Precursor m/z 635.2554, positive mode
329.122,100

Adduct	[2M+Na]+
Neutral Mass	306.1328
Formula	C14H18N4O4
Precursor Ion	C28H36N8NaO8+
Fragments	329.122 C14H18N4NaO4+
Instrument	Bruker timsTOF Pro 2
Collision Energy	stepped 20/40/60 eV
Ccs	258.0
